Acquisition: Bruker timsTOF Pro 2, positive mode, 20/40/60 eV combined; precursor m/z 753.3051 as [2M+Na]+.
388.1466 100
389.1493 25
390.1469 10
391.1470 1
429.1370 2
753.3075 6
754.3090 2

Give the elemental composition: C18H24FN3O2S. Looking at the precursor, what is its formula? C36H48F2N6NaO4S2+.
